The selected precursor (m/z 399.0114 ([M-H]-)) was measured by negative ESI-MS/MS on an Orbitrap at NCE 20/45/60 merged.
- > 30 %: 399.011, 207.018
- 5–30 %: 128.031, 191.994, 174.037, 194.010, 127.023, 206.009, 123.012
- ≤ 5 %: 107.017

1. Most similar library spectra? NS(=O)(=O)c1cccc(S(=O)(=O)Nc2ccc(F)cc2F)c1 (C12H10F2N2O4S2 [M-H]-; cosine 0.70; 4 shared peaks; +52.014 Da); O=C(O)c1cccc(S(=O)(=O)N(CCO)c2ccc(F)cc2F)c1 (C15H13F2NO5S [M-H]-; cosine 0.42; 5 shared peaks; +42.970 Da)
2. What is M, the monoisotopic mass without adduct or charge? 400.0185
3. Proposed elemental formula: C16H14F2N2O2S3
4. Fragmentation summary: 207.018 C10H9NS2-, 194.010 C9H8NS2-, 191.994 C6H4F2NO2S-, 128.031 C6H4F2N-
5. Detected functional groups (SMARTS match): aniline nitrogen, sulfonamide, benzene ring, thiophene, thiazole, aryl fluoride
6. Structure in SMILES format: CCc1nc(-c2cc(S(=O)(=O)Nc3ccc(F)cc3F)c(C)s2)cs1
